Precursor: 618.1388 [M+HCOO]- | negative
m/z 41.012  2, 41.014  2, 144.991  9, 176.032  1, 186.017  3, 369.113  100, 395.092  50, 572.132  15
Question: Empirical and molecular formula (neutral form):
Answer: C25H22F3N7O4S
Question: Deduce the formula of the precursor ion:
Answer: C26H23F3N7O6S-
Question: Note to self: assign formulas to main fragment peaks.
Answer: 572.132 C25H21F3N7O4S-
Question: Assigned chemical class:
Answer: Amines
Question: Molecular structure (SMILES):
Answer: CN(c1ccc(NC(=O)Nc2ccc(OC(F)(F)F)cc2)cc1)c1ccnc(Nc2cccc(S(N)(=O)=O)c2)n1
Question: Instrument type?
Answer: Orbitrap ID-X
Question: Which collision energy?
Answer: 20% (normalized)
